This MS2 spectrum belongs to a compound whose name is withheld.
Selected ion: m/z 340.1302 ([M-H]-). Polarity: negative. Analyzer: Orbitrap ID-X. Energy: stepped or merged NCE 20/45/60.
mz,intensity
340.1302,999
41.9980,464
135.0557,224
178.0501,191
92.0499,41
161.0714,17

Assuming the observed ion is [M-H]-, M is 340.1302 + 1.0073 = 341.1375 Da.
Within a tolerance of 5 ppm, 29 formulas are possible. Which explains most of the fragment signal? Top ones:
C18H19N3O4 -0.2 ppm, 100%
C11H19N9O2S -2.2 ppm, 100%
C13H20ClN7O2 +2.3 ppm, 100%
Tied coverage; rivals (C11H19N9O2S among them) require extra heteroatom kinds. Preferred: C18H19N3O4, -0.2 ppm, RDBE 11.
How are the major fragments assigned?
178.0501 C9H8NO3-, loss of C9H10N2O
135.0557 C7H7N2O-, loss of C11H11NO3
92.0499 C6H6N-, loss of C12H12N2O4
41.9980 CNO-, loss of C17H18N2O3; cyanate
Product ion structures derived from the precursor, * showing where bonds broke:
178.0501 *NC(=O)c1ccc2c(c1)OCCO2
135.0557 *NC(=O)c1ccc(C)nc1
92.0499 *c1ccc(C)nc1
Candidate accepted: Cc1ccc(C(=O)NCCNC(=O)c2ccc3c(c2)OCCO3)cn1, C18H19N3O4.
